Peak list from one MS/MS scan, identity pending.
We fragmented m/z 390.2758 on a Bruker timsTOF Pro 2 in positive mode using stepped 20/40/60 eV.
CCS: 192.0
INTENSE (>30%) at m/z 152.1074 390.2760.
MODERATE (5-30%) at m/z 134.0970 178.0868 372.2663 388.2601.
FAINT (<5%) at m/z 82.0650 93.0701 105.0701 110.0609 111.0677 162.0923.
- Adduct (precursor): [M+H]+
- Formula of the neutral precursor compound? C22H35N3O3
- Connectivity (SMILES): C12CC3CN(CC(=O)N4CCC(C(=O)N5CCCC(C)C5)CC4)C(C1O)C3C2
